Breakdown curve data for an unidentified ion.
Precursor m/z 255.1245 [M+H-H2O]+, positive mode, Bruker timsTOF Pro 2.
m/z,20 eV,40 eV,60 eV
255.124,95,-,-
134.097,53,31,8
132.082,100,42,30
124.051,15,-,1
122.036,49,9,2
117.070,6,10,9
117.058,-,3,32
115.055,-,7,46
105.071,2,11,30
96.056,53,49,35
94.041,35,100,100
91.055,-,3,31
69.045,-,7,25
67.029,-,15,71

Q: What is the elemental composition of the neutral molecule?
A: C14H16N4O2
Q: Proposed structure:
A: CNC(=O)CN(C)C(=O)c1cnn(-c2ccccc2)c1
